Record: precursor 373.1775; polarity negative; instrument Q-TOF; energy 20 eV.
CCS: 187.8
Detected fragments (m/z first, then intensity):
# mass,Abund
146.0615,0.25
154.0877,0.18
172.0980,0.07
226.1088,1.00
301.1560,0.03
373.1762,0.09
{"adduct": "[M-H]-", "neutral_mass": "374.1842", "formula": "C20H26N2O5", "smiles": "O=C(O)CCN(CC1CCCO1)C(=O)CCN1C(=O)CCc2ccccc21"}
